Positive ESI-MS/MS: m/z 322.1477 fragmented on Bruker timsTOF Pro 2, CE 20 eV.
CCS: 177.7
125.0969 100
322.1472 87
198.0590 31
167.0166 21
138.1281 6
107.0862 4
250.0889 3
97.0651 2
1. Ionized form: [M+H]+
2. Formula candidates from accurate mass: C17H23NO3S (+1.7 ppm), C18H16FN5 (+4.5 ppm), C10H23F3N3O3P (-7.8 ppm); 33 CHNOPSFCl formulas within 10 ppm
3. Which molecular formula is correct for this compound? C17H23NO3S
4. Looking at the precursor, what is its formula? C17H24NO3S+
5. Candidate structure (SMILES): CN(C(=O)c1cc2c(s1)CCOC2)C1C2CCOC2C1(C)C
